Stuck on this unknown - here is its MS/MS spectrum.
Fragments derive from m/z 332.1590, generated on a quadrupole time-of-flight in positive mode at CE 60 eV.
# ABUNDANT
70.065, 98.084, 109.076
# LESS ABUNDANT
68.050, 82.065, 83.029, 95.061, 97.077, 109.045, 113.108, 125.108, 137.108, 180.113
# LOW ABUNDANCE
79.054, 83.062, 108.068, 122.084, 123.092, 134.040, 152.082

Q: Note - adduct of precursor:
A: [M+H]+
Q: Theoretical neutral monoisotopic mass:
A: 331.1508
Q: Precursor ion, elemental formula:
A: C15H21F3N3O2+
Q: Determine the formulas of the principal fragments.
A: 125.108 C7H13N2+, 109.076 C6H9N2+, 98.084 C5H10N2+, 97.077 C5H9N2+, 70.065 C4H8N+
Q: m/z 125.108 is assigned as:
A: C7H13N2+
Q: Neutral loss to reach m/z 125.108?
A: C8H8F3NO2
Q: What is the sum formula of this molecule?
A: C15H20F3N3O2
Q: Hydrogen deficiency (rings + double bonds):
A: 6
Q: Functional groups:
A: amide, tertiary amine, benzene ring, piperazine, trifluoromethyl
Q: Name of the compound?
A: 2-(4-methylpiperazin-1-yl)-N-{[2-(trifluoromethoxy)phenyl]methyl}acetamide
Q: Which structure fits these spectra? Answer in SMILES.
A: CN1CCN(CC(=O)NCc2ccccc2OC(F)(F)F)CC1
